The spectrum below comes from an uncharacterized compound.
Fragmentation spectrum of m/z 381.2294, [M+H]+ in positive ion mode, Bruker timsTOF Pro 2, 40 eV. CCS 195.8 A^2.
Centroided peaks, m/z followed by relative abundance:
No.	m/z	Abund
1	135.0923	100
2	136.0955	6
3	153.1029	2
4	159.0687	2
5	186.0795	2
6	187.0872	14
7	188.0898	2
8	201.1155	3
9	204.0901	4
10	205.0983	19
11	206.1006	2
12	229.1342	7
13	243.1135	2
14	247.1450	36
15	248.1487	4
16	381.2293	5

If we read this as [M+H]+, the neutral should be 381.2294 - 1.0073 = 380.2221 Da.
44 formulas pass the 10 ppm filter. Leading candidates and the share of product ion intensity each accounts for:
C19H29FN4O3 -0.6 ppm, 96%
C20H33N2O3P -2.0 ppm, 93%
C22H28N4O2 +2.4 ppm, 96%
C19H32N4O2S -6.5 ppm, 96%
Parsimony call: C22H28N4O2 (+2.4 ppm, RDBE 11) beats C19H29FN4O3, which covers the fragments equally but needs more heteroatom kinds.
Key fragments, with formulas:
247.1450 C14H19N2O2+, loss of C8H10N2
229.1342 C14H17N2O+, loss of C8H12N2O
204.0901 C11H12N2O2+, loss of C11H17N2
187.0872 C11H11N2O+, loss of C11H18N2O
135.0923 C8H11N2+, loss of C14H18N2O2
Identified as CCCOc1cccc2c(N3CCOC(Cn4nc(C)cc4C)C3)ccnc12 (molecular formula C22H28N4O2).
